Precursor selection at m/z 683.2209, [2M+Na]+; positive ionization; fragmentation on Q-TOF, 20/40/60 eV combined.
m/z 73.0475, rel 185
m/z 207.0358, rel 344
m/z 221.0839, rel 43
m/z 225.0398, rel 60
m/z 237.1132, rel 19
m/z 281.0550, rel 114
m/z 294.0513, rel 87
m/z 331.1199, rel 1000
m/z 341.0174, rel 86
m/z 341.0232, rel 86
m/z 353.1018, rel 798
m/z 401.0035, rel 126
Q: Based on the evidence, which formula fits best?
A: C16H18N4O2S
Q: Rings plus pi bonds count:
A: 10
Q: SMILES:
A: CC(Sc1nnc(C(C)(C)C)o1)c1noc(-c2ccccc2)n1
